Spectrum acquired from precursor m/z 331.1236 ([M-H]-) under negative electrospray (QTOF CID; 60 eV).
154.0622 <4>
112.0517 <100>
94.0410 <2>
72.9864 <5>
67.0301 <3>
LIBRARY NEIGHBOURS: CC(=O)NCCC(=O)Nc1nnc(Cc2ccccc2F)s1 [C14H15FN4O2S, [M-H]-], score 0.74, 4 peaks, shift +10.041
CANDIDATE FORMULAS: C16H26ClO3P (+0.2 ppm), C16H20N4O2S (+0.5 ppm), C11H15F3N8O (-3.7 ppm), C12H22F2O8 (+7.8 ppm); 63 CHNOPSFCl formulas within 10 ppm
FORMULA: C16H20N4O2S
SMILES: CC(=O)NC(C)C(=O)Nc1nnc(C(C)(C)c2ccccc2)s1
NAME: 2-acetamido-N-[5-(2-phenylpropan-2-yl)-1,3,4-thiadiazol-2-yl]propanamide
